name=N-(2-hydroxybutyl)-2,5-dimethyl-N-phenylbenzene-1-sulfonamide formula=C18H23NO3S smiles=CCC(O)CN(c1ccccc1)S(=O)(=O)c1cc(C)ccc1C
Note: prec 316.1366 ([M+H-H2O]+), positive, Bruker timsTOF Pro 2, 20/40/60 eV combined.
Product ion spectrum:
strong (>30%): 105.0703 [C8H9+]
medium (5-30%): 77.0388 [C6H5+] 79.0543 [C6H7+] 103.0546 [C8H7+] 118.0655 [C8H8N+] 119.0730 [C8H9N+] 132.0806 [C9H10N+] 169.0326 [C8H9O2S+]
Ion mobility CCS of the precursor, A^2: 166.2
